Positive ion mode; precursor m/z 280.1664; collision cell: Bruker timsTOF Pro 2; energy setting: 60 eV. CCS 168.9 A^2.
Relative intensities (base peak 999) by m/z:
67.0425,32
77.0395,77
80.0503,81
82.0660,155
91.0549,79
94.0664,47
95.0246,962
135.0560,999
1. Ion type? [M+H]+
2. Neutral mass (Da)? 279.1583
3. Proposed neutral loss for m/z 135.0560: C7H15NO2
4. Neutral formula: C14H21N3O3
5. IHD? 6
6. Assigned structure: c1nn(C2CC2)cc1C(=O)NCCC1(O)CCCOC1
